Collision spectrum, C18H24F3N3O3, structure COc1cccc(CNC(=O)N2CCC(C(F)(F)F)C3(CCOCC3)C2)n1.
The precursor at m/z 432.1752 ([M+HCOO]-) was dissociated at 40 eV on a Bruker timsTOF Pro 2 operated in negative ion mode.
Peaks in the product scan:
135.0579,302|163.0505,999 = C8H7N2O2-|182.0975,404|366.1682,83|387.1785,120
